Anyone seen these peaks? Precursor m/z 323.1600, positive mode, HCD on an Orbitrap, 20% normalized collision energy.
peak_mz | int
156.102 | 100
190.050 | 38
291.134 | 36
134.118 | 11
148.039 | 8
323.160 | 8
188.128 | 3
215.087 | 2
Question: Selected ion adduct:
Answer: [M+H]+
Question: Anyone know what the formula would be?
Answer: C16H22N2O5
Question: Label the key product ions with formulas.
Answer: 291.134 C15H19N2O4+; 190.050 C10H8NO3+; 156.102 C8H14NO2+; 148.039 C8H6NO2+; 134.118 C6H16NO2+
Question: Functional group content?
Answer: amide; methoxy; benzene ring
Question: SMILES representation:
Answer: COCCN(CCOC)C(=O)CCn1c(=O)oc2ccccc21
